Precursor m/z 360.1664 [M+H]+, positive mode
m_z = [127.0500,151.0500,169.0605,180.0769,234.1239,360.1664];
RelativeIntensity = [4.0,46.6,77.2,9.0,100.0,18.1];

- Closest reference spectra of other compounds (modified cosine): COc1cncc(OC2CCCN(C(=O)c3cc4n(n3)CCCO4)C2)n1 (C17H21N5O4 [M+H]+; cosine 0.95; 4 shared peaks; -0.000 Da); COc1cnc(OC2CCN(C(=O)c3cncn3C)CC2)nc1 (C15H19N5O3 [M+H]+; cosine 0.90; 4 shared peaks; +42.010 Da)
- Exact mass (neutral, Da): 359.1594
- Possible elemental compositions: C15H29ClF2NO2P (-0.4 ppm), C17H21N5O4 (-0.6 ppm), C14H22FN5O5 (-3.8 ppm); 30 CHNOPSFCl formulas within 5 ppm
- What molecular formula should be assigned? C17H21N5O4
- What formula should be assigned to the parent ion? C17H22N5O4+
- Canonical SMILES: c1nc(OC2CCN(C(=O)c3cc4n(n3)CCCO4)CC2)ncc1OC
- Instrument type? Orbitrap ID-X
- Energy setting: stepped or merged NCE 15/20/60
